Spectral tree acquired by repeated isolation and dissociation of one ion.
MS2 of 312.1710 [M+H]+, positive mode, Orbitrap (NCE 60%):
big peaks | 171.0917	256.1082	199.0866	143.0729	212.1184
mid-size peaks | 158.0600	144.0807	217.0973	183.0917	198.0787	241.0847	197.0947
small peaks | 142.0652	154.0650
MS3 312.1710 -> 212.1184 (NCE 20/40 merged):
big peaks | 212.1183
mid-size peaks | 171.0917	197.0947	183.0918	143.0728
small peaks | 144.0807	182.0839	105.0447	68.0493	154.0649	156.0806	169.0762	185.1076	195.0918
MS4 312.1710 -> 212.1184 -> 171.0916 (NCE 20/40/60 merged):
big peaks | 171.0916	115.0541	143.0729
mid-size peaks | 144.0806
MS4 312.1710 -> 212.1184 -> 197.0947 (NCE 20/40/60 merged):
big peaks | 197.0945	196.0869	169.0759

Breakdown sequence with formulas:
C18H22N3O2+ -(C5H8O2)-> C13H14N3+ -(C2H3N)-> C11H11N2+
C18H22N3O2+ -(C5H8O2)-> C13H14N3+ -(CH3)-> C12H11N3+
formula	C18H21N3O2
smiles	Cn1c(=O)c2c(-c3ccccc3)n(C(C)(C)C)cc2n(C)c1=O
name	6-tert-butyl-1,3-dimethyl-5-phenyl-1H-pyrrolo[3,4-d]pyrimidine-2,4(3H,6H)-dione
